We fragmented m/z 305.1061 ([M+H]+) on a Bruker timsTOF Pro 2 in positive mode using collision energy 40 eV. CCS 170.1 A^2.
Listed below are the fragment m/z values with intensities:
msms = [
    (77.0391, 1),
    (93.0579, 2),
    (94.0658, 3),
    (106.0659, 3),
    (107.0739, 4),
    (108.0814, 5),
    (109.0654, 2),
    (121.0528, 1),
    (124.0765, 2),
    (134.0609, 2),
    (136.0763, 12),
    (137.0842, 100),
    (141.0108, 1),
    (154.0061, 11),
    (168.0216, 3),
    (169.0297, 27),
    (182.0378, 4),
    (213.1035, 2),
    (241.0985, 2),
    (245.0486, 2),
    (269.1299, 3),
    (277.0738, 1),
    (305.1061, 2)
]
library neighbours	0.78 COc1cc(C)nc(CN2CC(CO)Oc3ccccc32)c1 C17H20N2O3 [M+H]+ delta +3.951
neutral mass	304.0979
candidate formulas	C16H17ClN2O2 (+3.2 ppm), C9H19F2N2O5P (-3.8 ppm), C15H17N2O3P (+3.8 ppm); 52 CHNOPSFCl formulas within 10 ppm
formula	C16H17ClN2O2
smiles	c1(CN2CCOc3c(Cl)cccc32)cc(OC)cc(C)n1
name	8-chloro-4-[(4-methoxy-6-methylpyridin-2-yl)methyl]-3,4-dihydro-2H-1,4-benzoxazine
